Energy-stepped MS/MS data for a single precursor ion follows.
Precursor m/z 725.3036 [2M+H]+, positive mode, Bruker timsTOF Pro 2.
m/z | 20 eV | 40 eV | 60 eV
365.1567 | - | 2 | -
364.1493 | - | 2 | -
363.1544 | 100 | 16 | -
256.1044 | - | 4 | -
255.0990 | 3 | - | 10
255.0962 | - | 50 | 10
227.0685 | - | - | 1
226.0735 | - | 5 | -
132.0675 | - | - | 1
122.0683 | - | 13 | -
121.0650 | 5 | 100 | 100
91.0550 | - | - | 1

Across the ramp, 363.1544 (C18H23N2O6+) is the base peak at the low end and 121.0650 (C8H9O+) at the high end.
Main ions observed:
363.1544 C18H23N2O6+; 255.0990 C11H15N2O5+; 255.0962 C11H15N2O5+; 121.0650 C8H9O+
Elemental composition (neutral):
C18H22N2O6
Top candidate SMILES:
O=C1CC(C(=O)N2CCOC(C(=O)O)C2)CN1Cc1ccc(OC)cc1
